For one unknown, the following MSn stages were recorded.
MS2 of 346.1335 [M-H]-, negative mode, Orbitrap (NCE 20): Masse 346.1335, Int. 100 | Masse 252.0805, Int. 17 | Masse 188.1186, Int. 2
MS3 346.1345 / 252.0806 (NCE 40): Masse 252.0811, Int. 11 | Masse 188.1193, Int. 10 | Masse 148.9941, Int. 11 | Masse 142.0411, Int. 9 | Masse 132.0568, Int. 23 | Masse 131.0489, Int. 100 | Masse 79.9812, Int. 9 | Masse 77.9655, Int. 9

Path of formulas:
C16H20N5O2S-, minus C5H6N2 gives C11H14N3O2S-
Q: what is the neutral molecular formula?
C16H21N5O2S
Enter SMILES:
CCCCNc1cc(C#N)ccc1S(=O)(=O)NCCc1cn[nH]c1
